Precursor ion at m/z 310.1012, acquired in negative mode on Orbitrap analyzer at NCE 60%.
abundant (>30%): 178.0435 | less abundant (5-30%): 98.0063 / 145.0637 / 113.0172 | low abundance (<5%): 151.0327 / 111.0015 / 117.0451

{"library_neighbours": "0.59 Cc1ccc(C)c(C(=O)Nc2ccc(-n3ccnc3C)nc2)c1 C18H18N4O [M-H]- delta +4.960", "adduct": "[M-H]-", "formula": "C17H17N3OS", "fragments": "178.0435 C8H8N3S-; 151.0327 C7H7N2S-", "groups": "amide; benzene ring; thiophene; pyrazole", "smiles": "Cc1sc(-c2ccn[nH]2)cc1NC(=O)CCc1ccccc1", "name": "N-[2-METHYL-5-(1H-PYRAZOL-5-YL)THIOPHEN-3-YL]-3-PHENYLPROPANAMIDE"}
